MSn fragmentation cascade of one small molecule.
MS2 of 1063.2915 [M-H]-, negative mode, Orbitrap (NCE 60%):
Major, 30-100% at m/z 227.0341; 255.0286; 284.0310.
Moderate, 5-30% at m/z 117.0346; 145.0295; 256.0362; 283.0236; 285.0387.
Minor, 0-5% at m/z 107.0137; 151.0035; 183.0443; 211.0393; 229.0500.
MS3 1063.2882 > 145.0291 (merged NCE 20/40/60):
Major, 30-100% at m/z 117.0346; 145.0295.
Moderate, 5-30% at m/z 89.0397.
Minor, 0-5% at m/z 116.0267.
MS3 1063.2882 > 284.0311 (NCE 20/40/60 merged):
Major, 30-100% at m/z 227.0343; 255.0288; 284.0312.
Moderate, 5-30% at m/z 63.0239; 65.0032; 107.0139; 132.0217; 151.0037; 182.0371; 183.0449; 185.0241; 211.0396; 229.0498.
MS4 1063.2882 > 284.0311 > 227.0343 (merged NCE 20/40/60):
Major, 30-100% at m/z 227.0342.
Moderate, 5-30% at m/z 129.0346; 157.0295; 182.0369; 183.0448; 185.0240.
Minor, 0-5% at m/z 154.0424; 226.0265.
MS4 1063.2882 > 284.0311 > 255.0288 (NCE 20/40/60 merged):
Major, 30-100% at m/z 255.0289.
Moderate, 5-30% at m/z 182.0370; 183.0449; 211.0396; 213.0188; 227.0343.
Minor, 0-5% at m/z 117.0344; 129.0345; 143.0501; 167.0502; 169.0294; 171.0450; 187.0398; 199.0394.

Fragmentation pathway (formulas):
C48H55O27- -(C39H50O25)-> C9H5O2-
FORMULA	C48H56O27
CLASS	Flavonoid glycosides
SMILES	CC1OC(OC2C(Oc3c(-c4ccc(O)cc4)oc4cc(OC5OC(CO)C(O)C(OC6OC(CO)C(O)C(O)C6O)C5OC(=O)C=Cc5ccc(O)cc5)cc(O)c4c3=O)OC(CO)C(O)C2O)C(O)C(O)C1O
REPORTED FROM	Allium ursinum
